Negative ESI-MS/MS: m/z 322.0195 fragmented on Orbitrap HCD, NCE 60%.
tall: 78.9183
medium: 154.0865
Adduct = [M-H]-
Formula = C13H14BrN3O2
Fragments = 78.9183 Br-
Groups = carboxylic acid; aniline nitrogen; benzene ring; pyrazole; aryl bromide
Smiles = O=C(O)c1cc(Br)cc(NCCCn2cccn2)c1
